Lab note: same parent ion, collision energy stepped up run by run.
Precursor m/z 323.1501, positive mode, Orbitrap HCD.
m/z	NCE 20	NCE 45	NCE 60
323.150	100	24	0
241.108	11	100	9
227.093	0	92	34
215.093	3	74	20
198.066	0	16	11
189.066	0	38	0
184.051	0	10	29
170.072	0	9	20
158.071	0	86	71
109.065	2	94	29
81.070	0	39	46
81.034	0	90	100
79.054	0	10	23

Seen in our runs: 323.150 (C18H19N4O2+) tops the low-energy scan, 81.034 (C5H5O+) tops the high-energy scan.
Question: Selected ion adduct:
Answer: [M+H]+
Question: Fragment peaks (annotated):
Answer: 241.108 C13H13N4O+; 227.093 C12H11N4O+; 215.093 C11H11N4O+; 198.066 C11H8N3O+; 189.066 C10H9N2O2+; 184.051 C10H6N3O+; 158.071 C9H8N3+; 109.065 C7H9O+
Question: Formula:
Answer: C18H18N4O2
Question: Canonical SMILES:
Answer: CC(Cc1ccco1)N1CC(O)=C(c2nc3ccccc3[nH]2)C1=N
